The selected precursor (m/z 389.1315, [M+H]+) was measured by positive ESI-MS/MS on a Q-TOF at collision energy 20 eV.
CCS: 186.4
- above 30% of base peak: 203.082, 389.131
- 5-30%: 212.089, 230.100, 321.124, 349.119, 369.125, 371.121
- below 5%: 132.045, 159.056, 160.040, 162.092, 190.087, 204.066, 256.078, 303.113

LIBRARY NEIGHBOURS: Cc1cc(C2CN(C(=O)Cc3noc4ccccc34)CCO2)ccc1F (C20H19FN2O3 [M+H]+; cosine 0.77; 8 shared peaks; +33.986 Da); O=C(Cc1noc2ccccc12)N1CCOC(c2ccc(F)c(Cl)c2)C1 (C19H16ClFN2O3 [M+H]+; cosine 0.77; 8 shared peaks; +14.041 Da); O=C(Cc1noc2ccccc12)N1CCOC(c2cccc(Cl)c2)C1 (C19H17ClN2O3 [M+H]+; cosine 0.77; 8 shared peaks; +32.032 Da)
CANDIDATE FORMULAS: C20H18F2N2O4 (+2.0 ppm), C14H19F2N6O3P (+4.6 ppm), C20H22Cl2N4 (+5.3 ppm), C13H23F2N2O7P (+8.1 ppm); 148 CHNOPSFCl formulas within 10 ppm
FORMULA: C20H18F2N2O4
SMILES: O=C(Cc1noc2ccccc12)N1CCOC(c2cccc(OC(F)F)c2)C1
